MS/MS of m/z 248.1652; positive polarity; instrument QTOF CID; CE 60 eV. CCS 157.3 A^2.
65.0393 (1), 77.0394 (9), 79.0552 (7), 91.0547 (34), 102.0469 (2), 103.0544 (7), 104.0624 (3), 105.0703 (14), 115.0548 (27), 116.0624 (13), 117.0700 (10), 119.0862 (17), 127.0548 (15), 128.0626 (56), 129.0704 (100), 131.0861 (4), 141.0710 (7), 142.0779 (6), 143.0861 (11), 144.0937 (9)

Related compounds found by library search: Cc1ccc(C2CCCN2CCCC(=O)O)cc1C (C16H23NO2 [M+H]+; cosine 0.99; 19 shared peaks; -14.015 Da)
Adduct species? [M+H]+
Neutral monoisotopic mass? 247.1572
Molecular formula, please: C15H21NO2
Precursor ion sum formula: C15H22NO2+
Assign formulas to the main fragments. 129.0704 C10H9+, 128.0626 C10H8+, 127.0548 C10H7+, 119.0862 C9H11+, 116.0624 C9H8+, 115.0548 C9H7+, 105.0703 C8H9+, 91.0547 C7H7+
Any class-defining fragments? 91.0547 = benzyl/tropylium; 77.0394 = phenyl
Sum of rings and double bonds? 6
Substructures: carboxylic acid, tertiary amine, benzene ring, pyrrolidine
Please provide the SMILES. Cc1cccc(C2CCCN2CCC(=O)O)c1C
